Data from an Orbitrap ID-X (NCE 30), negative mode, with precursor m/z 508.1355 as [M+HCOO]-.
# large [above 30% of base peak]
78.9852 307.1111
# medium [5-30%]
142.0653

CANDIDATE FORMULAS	C22H23F2N3O4S (-0.9 ppm), C15H26ClF3N5O4P (+2.1 ppm), C18H32Cl2FNO5S (+2.3 ppm), C18H26ClN3O9 (+3.3 ppm), C18H25ClF2N5O3P (+4.6 ppm); 146 CHNOPSFCl formulas within 5 ppm
FORMULA	C22H23F2N3O4S
GROUPS	amide, sulfone, benzene ring, indole, aryl fluoride
SMILES	CCN(CC)C(=O)Cn1cc(S(=O)(=O)CC(=O)Nc2ccc(F)cc2F)c2ccccc21
